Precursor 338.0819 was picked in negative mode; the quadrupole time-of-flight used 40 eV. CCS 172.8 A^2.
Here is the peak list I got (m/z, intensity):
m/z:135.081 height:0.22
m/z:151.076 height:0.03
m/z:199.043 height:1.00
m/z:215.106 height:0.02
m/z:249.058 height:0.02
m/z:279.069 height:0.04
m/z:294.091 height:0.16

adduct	[M-H]-
formula	C14H17N3O5S
smiles	OC(=O)c1c(NS(=O)(=O)c2ccc(CCOC)cc2)cnn1C
